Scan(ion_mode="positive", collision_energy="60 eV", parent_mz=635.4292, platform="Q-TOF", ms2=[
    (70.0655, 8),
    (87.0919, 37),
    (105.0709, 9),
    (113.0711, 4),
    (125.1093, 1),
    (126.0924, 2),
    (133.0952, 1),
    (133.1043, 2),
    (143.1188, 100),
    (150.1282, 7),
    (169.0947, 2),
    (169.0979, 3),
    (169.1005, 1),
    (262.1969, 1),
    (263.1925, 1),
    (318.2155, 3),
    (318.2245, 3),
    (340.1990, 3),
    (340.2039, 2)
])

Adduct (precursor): [2M+H]+
Which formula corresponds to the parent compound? C18H27N3O2
What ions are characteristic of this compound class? 70.0655 = pyrrolinium (proline/pyrrolidine immonium)
Compound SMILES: CCC(=O)N1CCC(NC(=O)NCCCc2ccccc2C)C1
Title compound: 1-[3-(2-methylphenyl)propyl]-3-(1-propanoylpyrrolidin-3-yl)urea
